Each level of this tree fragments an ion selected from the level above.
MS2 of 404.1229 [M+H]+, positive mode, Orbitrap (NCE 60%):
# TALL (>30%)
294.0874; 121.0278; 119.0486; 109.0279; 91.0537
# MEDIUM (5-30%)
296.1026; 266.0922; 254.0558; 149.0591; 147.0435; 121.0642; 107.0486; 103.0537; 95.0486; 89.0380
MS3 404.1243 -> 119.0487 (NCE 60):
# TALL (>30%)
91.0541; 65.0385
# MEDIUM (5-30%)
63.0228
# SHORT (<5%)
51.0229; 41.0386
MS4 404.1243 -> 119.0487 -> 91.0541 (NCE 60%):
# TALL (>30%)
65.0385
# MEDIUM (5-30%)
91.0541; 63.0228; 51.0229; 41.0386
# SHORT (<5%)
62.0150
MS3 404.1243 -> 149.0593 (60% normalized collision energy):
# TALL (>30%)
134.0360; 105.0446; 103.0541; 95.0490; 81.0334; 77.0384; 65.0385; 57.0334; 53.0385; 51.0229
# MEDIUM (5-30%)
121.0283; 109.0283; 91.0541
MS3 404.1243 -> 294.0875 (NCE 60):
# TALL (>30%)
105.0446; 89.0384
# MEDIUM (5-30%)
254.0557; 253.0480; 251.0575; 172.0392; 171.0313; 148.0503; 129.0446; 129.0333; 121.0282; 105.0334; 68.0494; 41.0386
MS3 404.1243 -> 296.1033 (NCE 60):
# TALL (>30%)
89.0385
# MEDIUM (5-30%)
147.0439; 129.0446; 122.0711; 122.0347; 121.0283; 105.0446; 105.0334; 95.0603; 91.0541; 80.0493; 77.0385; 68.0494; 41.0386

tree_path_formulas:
C22H18N3O5+ -(C14H11N3O4)-> C8H7O+ -(CO)-> C7H7+
C22H18N3O5+ -(C13H9N3O3)-> C9H9O2+
C22H18N3O5+ -(C6H6O2)-> C16H12N3O3+
C22H18N3O5+ -(C6H4O2)-> C16H14N3O3+
Q: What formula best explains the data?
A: C22H17N3O5
Q: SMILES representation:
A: O=C(Nc1cnn(CC2COc3ccccc3O2)c1)c1cc(=O)c2ccccc2o1
